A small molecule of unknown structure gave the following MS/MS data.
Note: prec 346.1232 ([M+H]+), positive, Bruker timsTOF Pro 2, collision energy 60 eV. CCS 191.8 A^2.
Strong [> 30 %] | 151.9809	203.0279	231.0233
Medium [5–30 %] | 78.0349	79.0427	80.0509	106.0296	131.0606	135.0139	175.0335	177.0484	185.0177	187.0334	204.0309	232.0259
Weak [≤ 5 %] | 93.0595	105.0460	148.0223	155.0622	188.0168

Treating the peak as [M+H]+ leaves a neutral of 346.1232 - 1.0073 = 345.1159 Da.
70 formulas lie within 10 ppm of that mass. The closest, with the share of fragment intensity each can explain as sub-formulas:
C17H19N3O3S +3.5 ppm, 83%
C16H21ClFNO4 +4.7 ppm, 70%
C15H21FNO5P +5.2 ppm, 70%
Since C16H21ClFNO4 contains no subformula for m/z 135.0139, and C17H19N3O3S yields C7H5NS+, the latter is preferred.
C17H19N3O3S (+3.5 ppm, RDBE 10) gives the best fit to the product ions.
Explaining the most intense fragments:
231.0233 C11H7N2O2S+, loss of C6H13NO
203.0279 C10H7N2OS+, loss of C7H13NO2
187.0334 C10H7N2S+, loss of C7H13NO3
151.9809 C6H2NO2S+, loss of C11H18N2O
79.0427 C5H5N+, loss of C12H15N2O3S
Bond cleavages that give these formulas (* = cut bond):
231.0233 *C(=O)c1sccc1NC(=O)c1ccncc1
203.0279 *c1sccc1NC(=O)c1ccncc1
151.9809 *C(=O)Nc1ccsc1C(*)=O
79.0427 *c1ccncc1
Taken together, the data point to O=C(Nc1ccsc1C(=O)NC1CCCOCC1)c1ccncc1 (C17H19N3O3S).
